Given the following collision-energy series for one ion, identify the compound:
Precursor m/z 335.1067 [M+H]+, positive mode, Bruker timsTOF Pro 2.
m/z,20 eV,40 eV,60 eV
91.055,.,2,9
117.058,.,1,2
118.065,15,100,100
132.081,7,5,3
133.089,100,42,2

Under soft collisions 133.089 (C9H11N+) leads; under hard collisions 118.065 (C8H8N+) leads.
Q: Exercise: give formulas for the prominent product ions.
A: 133.089 C9H11N+; 118.065 C8H8N+
Q: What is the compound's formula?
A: C16H18N2O4S
Q: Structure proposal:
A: COC(=O)c1cc(S(=O)(=O)N2c3ccccc3CC2C)cn1C
Q: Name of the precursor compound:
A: methyl 1-methyl-4-[(2-methyl-2,3-dihydro-1H-indol-1-yl)sulfonyl]-1H-pyrrole-2-carboxylate
